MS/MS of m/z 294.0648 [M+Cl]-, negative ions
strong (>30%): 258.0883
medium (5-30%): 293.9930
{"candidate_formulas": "C11H15F2N3S (-0.3 ppm), C13H13N3O3 (-1.1 ppm), C8H14ClN7O (+2.2 ppm), C8H13F4N3O2 (+3.9 ppm); 10 CHNOPSFCl formulas within 5 ppm", "formula": "C13H13N3O3", "fragments": "258.0883 C13H12N3O3-", "name": "5-acetyl-6-amino-1-benzylpyrimidine-2,4(1H,3H)-dione", "smiles": "CC(=O)c1c(N)n(Cc2ccccc2)c(=O)[nH]c1=O", "instrument": "Orbitrap ID-X", "collision_energy": "15% (normalized)"}
